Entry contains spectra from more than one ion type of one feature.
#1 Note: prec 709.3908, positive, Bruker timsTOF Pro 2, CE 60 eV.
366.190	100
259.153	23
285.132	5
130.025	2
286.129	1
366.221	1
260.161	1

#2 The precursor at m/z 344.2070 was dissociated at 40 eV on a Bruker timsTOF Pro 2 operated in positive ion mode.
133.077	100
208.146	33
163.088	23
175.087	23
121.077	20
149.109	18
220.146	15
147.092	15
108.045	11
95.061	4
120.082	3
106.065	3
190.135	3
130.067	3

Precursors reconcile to 343.2008 from 709.3908 as [2M+Na]+; 343.1997 from 344.2070 as [M+H]+.
Formula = C18H25N5O2
Fragments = from the [M+H]+ precursor, 208.146 C11H18N3O+, 175.087 C10H11N2O+, 163.088 C9H11N2O+, 133.077 C8H9N2+, 121.077 C7H9N2+
Smiles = CCN1C(=O)CCC(CNC(=O)c2[nH]ccc2C)C1c1cnn(C)c1
